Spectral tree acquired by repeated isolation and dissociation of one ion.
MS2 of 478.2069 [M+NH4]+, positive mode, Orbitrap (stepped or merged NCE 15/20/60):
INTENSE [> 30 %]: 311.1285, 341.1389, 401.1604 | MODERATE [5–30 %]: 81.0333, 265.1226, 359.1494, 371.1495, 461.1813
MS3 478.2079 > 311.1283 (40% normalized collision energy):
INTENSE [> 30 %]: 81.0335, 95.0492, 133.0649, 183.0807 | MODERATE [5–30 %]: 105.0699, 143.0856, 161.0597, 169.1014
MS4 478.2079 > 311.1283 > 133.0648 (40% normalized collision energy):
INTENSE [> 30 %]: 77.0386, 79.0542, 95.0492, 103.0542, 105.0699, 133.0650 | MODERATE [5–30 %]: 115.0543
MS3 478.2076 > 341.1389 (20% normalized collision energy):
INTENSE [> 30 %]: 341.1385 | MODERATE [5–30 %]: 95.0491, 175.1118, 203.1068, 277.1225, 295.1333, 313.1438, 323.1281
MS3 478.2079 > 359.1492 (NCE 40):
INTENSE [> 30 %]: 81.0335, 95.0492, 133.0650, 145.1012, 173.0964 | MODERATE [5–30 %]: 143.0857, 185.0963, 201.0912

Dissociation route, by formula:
C24H32NO9+ -(C5H13NO5)-> C19H19O4+ -(C10H10O3)-> C9H9O+
C24H32NO9+ -(C4H11NO4)-> C20H21O5+
C24H32NO9+ -(C4H9NO3)-> C20H23O6+
- Which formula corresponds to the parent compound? C24H28O9
- What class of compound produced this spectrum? Prenol lipids / Terpene lactones
- What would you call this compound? Teucryeminone
- 2D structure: CC(=O)OCC12C(=O)CC(C)C3(CC(c4ccoc4)OC3=O)C1CCC(OC(C)=O)C21CO1
- What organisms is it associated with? Teucrium yemense, Teucrium brevifolium
